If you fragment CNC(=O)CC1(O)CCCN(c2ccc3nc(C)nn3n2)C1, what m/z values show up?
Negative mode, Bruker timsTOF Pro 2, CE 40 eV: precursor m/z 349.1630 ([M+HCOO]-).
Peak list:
below 5%: 72.0445 [C3H6NO-], 106.0396, 132.0434, 202.0724 [C9H8N5O-], 203.0943 [C10H11N4O-]
5-30%: 96.0449 [C5H6NO-], 147.0671 [C7H7N4-], 160.0390, 201.0772 [C10H9N4O-]
above 30% of base peak: 133.0515 [C6H5N4-], 187.0498, 230.1048 [C11H12N5O-]
